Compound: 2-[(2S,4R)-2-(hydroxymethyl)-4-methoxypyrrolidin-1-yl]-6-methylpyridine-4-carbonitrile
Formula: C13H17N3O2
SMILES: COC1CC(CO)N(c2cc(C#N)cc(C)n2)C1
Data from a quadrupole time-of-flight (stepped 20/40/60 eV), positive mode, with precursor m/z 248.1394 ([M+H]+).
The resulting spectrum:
m/z: 90.035 | I: 0.15
m/z: 117.046 | I: 0.22
m/z: 146.073 | I: 0.09
m/z: 157.068 | I: 0.11
m/z: 158.072 | I: 0.32
m/z: 160.088 | I: 0.12
m/z: 170.073 | I: 0.06
m/z: 171.083 | I: 0.06
m/z: 172.088 | I: 0.24
m/z: 183.080 | I: 0.05
m/z: 190.098 | I: 0.08
m/z: 198.103 | I: 0.33
m/z: 216.114 | I: 0.51
m/z: 230.129 | I: 0.10
m/z: 248.140 | I: 1.00
